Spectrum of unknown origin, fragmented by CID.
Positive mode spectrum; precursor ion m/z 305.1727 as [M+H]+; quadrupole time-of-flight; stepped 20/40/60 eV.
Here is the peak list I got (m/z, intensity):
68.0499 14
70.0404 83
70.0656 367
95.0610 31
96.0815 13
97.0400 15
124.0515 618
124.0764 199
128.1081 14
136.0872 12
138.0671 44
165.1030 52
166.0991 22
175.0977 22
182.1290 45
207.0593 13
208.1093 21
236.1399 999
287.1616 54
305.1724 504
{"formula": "C14H20N6O2", "smiles": "CC(C)c1nc(C2CCCN2C(=O)CCn2cncn2)no1"}
